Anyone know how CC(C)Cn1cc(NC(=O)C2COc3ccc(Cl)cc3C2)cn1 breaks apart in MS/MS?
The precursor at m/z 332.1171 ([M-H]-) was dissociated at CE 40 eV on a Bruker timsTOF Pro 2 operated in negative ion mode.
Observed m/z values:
msms = {167.027: (1.00, "C9H8ClO-"), 153.011: (0.50, "C8H6ClO-"), 181.006: (0.48, "C9H6ClO2-"), 131.051: (0.03, "C9H7O-"), 145.029: (0.02, "C9H5O2-"), 103.055: (0.02, "C8H7-")}
CCS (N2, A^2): 210.3
